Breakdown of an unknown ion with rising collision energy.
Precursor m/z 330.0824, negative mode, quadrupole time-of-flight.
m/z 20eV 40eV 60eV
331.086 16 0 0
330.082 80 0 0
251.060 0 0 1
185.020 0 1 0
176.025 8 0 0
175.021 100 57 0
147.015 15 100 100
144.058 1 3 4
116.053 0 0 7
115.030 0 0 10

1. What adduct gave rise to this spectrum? [M-H]-
2. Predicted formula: C18H13N5S
3. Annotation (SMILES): N#Cc1c(CSc2nnc(-c3ccccc3)[nH]2)cn2ccccc12
